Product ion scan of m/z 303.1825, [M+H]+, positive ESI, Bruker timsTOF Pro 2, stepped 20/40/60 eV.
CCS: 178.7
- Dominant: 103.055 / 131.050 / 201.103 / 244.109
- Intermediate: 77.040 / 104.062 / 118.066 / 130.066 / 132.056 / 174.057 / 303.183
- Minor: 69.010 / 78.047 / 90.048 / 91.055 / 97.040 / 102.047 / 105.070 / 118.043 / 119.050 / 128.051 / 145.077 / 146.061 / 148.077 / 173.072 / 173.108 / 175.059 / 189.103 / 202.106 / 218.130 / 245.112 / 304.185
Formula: C16H22N4O2. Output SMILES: CCc1noc(-c2ccc(CCNC(=O)NC(C)C)cc2)n1.
